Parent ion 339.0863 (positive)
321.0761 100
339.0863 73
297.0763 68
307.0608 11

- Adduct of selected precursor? [M+H]+
- Molecule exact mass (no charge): 338.0790
- Which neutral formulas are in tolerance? C19H14O6 (0.0 ppm), C14H15ClN4O4 (+2.5 ppm), C10H8F2N10O2 (-2.8 ppm), C13H15N4O5P (+3.0 ppm); 55 CHNOPSFCl formulas within 5 ppm
- State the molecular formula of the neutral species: C19H14O6
- Give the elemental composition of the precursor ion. C19H15O6+
- Peak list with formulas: 321.0761 C19H13O5+; 307.0608 C18H11O5+; 297.0763 C17H13O5+
- How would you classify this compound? Phenylpropanoids and polyketides / Angucyclines
- What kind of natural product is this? Polyketides > Polycyclic aromatic polyketides > Angucyclines
- Compound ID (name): Rabelomycin
- What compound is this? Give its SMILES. CC1(O)CC(=O)c2c(cc(O)c3c2C(=O)c2cccc(O)c2C3=O)C1
- Producer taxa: Streptomyces venezuelae, Streptomyces olivaceus
- Which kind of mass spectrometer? Orbitrap ID-X
- Which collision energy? NCE 20%
